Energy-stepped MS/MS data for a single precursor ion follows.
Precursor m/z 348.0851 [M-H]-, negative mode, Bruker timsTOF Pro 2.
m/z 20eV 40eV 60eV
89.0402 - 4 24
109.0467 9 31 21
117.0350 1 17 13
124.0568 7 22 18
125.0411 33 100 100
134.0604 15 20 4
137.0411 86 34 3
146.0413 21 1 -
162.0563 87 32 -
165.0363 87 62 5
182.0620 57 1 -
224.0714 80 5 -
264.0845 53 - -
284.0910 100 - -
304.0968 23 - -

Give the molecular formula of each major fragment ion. 304.0968 C14H14F4NO2-; 264.0845 C14H12F2NO2-; 224.0714 C14H10NO2-; 182.0620 C9H9FNO2-; 162.0563 C9H8NO2-; 146.0413 C9H5FN-; 137.0411 C8H6FO-; 134.0604 C8H8NO-. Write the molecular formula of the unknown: C15H15F4NO4. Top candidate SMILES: C1(C(=O)O)(C(F)(F)F)CCN(C(=O)COc2cc(C)ccc2F)C1.
